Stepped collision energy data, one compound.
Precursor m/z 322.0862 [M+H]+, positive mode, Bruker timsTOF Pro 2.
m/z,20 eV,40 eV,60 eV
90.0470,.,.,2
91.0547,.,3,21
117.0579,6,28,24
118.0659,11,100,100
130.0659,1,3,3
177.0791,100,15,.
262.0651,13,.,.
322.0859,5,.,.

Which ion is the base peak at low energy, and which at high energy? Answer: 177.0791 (C10H11NO2+) and 118.0659 (C8H8N+), respectively.
1. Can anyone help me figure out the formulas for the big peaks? 262.0651 C12H12N3O2S+; 177.0791 C10H11NO2+; 118.0659 C8H8N+; 117.0579 C8H7N+; 91.0547 C7H7+
2. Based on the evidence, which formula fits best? C14H15N3O4S
3. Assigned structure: Cn1ccc(S(=O)(=O)N2CC(CC(=O)O)c3ccccc32)n1
4. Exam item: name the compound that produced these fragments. 2-{1-[(1-methyl-1H-pyrazol-3-yl)sulfonyl]-2,3-dihydro-1H-indol-3-yl}acetic acid
